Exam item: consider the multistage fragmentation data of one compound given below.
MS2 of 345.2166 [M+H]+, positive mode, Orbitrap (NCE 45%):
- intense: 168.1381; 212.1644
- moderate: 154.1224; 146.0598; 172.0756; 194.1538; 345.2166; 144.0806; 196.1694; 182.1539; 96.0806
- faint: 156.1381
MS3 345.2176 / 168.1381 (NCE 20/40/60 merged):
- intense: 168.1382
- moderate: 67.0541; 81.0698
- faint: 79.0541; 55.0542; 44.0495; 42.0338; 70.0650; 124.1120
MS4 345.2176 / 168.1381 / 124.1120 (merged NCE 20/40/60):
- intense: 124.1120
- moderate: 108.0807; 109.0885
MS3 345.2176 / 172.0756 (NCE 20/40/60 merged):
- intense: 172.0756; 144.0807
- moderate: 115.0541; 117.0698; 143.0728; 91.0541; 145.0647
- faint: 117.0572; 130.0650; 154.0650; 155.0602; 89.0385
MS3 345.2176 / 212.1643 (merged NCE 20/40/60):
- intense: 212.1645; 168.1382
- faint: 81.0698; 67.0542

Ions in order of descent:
C20H29N2O3+, minus C10H11NO2 gives C10H18NO+, minus C2H4O gives C8H14N+
C20H29N2O3+, minus C9H19NO2 gives C11H10NO+
C20H29N2O3+, minus C8H7NO gives C12H22NO2+
Formula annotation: C20H28N2O3. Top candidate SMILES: OC(COc1ccc2cc[nH]c2c1)CN1CCC2(CCOCC2)CC1.
